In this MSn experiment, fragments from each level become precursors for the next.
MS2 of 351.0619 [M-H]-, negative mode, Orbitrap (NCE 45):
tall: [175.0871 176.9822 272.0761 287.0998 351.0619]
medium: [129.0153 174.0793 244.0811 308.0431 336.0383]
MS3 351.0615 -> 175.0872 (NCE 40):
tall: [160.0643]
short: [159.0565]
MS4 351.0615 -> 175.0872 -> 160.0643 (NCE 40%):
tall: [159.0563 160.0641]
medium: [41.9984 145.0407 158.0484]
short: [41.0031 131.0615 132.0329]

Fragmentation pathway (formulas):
C16H13F2N2O3S- -(C6H2F2O2S)-> C10H11N2O- -(CH3)-> C9H8N2O-
1. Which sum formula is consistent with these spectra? C16H14F2N2O3S
2. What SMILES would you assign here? c1(F)cc(F)cc(S(=O)(=O)Nc2ccc3c(c2)CCC(=O)N3C)c1
